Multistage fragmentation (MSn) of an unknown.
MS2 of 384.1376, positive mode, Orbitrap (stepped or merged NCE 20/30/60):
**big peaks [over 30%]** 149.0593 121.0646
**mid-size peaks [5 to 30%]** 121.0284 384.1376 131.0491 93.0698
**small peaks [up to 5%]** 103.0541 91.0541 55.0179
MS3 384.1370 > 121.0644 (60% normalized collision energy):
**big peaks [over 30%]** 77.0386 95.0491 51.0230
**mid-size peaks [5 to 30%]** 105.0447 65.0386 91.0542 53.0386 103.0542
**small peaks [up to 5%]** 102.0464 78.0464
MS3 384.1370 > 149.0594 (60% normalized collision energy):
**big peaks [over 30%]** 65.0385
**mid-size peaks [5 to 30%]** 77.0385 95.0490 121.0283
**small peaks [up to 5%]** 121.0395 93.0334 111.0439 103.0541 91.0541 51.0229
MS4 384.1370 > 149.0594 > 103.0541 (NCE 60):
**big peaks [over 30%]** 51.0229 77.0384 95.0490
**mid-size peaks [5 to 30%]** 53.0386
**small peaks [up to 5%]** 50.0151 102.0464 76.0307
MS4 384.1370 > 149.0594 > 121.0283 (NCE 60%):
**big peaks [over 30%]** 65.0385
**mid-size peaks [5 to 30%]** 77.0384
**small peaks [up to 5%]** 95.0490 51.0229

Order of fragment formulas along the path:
C20H22N3O3S+ -(C12H13N3O2S)-> C8H9O+
C20H22N3O3S+ -(C11H13N3OS)-> C9H9O2+ -(CH2O2)-> C8H7+
C20H22N3O3S+ -(C11H13N3OS)-> C9H9O2+ -(C2H4)-> C7H5O2+
How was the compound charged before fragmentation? [M+H]+. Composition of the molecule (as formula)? C20H21N3O3S. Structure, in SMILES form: CCOc1ccccc1C(=O)N1CCC(c2nnc(-c3ccsc3)o2)CC1.
